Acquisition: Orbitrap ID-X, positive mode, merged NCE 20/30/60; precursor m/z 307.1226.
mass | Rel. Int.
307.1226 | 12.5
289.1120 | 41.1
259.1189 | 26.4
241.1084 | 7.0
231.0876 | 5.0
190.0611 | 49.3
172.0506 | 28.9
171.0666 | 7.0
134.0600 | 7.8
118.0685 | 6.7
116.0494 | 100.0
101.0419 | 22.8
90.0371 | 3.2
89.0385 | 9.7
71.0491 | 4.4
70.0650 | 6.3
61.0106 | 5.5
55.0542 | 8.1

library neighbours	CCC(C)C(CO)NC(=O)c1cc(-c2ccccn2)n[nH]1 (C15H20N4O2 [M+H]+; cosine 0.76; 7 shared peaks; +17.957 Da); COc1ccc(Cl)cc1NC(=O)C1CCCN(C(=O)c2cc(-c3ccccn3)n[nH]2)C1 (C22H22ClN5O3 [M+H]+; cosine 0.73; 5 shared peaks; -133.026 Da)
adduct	[M+H]+
neutral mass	306.1150
candidate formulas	C15H24Cl2O2 (0.0 ppm), C14H18N4O2S (+0.9 ppm), C9H21F2N2O5P (-1.0 ppm), C10H21ClF2N2O4 (-1.5 ppm); 20 CHNOPSFCl formulas within 5 ppm
formula	C14H18N4O2S
neutral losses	H2O (water) to 289.1120; CH4S (methanethiol) to 259.1189
smiles	CSCCC(CO)NC(=O)c1cc(-c2ccccn2)n[nH]1
